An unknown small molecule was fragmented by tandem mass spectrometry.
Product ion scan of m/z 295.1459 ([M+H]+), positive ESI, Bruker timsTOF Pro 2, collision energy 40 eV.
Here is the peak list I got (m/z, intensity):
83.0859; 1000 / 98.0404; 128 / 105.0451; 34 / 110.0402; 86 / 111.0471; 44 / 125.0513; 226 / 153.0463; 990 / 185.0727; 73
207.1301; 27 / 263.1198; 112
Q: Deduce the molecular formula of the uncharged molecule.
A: C15H19FN2O3
Q: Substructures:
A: amide, methoxy, carbamate, benzene ring, aryl fluoride
Q: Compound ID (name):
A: methyl N-(5-cyclohexaneamido-2-fluorophenyl)carbamate
Q: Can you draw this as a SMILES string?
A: COC(=O)Nc1cc(NC(=O)C2CCCCC2)ccc1F
